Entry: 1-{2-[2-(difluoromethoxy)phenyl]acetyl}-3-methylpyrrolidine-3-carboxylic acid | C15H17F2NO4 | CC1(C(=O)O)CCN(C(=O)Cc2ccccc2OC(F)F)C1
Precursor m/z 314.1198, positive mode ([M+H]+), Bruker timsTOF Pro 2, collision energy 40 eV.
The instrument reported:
84.0809 999
109.0450 137
112.0760 880
160.0772 776
185.0840 273
200.1077 534
218.1183 269
246.1131 172
Ion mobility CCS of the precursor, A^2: 165.5
